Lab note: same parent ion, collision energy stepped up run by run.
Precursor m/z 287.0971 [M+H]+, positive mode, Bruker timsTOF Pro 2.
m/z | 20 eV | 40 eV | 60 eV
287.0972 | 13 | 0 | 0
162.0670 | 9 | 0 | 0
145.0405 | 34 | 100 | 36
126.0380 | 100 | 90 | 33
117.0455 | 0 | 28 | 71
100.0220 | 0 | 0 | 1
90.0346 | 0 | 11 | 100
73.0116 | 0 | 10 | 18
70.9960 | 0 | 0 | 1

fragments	145.0405 C8H5N2O+, 126.0380 C6H8NS+, 117.0455 C7H5N2+
formula	C14H14N4OS
smiles	Cc1cnc(C(C)NC(=O)c2cccc3cn[nH]c23)s1
name	N-[1-(5-methyl-1,3-thiazol-2-yl)ethyl]-1H-indazole-7-carboxamide
